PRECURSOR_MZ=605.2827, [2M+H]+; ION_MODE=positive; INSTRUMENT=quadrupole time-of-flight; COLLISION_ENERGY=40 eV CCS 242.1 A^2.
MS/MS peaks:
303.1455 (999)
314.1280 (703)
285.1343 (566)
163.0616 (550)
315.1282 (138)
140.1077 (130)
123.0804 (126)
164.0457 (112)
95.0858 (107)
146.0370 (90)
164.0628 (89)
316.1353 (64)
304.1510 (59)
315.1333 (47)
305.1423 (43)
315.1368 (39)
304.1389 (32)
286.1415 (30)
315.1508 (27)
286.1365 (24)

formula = C15H18N4O3
groups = carboxylic acid; amide; benzene ring
smiles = CC1(NC(=O)c2ccc3[nH]nnc3c2)CCCCC1C(=O)O
name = 2-(1H-1,2,3-benzotriazole-5-amido)-2-methylcyclohexane-1-carboxylic acid
